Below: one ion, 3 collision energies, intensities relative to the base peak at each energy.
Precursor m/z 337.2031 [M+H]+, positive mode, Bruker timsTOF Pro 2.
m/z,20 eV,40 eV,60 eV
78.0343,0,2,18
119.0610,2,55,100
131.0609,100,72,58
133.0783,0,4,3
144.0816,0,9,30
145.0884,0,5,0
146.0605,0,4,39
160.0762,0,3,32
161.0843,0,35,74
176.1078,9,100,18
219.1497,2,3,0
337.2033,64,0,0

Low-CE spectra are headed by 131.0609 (C8H7N2+); high-CE spectra are headed by 119.0610 (C7H7N2+).
{"fragments": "176.1078 C11H14NO+, 160.0762 C10H10NO+, 146.0605 C9H8NO+, 144.0816 C10H10N+, 131.0609 C8H7N2+, 119.0610 C7H7N2+, 78.0343 C5H4N+", "formula": "C20H24N4O", "smiles": "COc1ccccc1NC1CCN(Cc2cnc3ccccn23)CC1"}
